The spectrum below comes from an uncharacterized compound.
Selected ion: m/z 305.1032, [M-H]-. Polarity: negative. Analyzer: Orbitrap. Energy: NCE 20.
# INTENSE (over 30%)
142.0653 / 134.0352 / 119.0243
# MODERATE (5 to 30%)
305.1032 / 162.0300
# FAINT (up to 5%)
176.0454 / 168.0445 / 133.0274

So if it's [M-H]-, the molecule itself is 305.1032 + 1.0073 = 306.1105 Da.
Got 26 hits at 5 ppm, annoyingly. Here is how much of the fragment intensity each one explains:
C12H14F4N4O +0.3 ppm, 89%
C10H11FN10O +1.1 ppm, 89%
C17H14N4O2 -3.9 ppm, 100%
C8H16FN8O2P -4.3 ppm, 100%
C9H16ClFN8O -4.9 ppm, 90%
Equal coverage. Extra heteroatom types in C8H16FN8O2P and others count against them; C17H14N4O2 stands (-3.9 ppm, RDBE 13).
Annotated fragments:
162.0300 C7H4N3O2-, loss of C10H9N
142.0653 C10H8N-, loss of C7H5N3O2
134.0352 C6H4N3O-, loss of C11H9NO
Portions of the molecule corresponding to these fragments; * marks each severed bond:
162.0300 *c1nc(-c2ccc(=O)[nH]c2)no1
142.0653 *CCc1c[nH]c2ccccc12
We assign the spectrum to 5-{5-[2-(1H-INDOL-3-YL)ETHYL]-1,2,4-OXADIAZOL-3-YL}-1,2-DIHYDROPYRIDIN-2-ONE, formula C17H14N4O2, SMILES O=c1ccc(-c2noc(CCc3c[nH]c4ccccc34)n2)c[nH]1.
